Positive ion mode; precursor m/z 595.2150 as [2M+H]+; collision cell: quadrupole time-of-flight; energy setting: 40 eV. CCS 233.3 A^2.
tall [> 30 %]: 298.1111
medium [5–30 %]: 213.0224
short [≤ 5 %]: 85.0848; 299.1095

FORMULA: C14H19NO4S
FRAGMENTS: 298.1111 C14H20NO4S+, 213.0224 C9H9O4S+
SMILES: O=S(=O)(c1ccc2c(c1)OCCCO2)N1CCCCC1
NAME: 1-(3,4-dihydro-2H-1,5-benzodioxepine-7-sulfonyl)piperidine
